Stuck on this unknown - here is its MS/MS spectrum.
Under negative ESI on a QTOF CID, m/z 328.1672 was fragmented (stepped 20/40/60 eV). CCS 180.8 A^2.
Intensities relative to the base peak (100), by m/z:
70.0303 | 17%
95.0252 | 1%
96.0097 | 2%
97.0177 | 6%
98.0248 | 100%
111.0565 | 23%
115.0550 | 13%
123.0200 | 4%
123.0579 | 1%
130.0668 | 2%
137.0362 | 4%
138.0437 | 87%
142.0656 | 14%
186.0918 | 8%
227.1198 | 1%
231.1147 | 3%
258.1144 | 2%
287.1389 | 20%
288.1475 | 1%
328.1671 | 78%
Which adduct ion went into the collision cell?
[M-H]-
Based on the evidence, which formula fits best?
C18H23N3O3
Connectivity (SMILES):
Cc1noc(C)c1NC(=O)N(CCCO)C1CCc2ccccc21
Compound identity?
1-(2,3-dihydro-1H-inden-1-yl)-3-(3,5-dimethyl-1,2-oxazol-4-yl)-1-(3-hydroxypropyl)urea
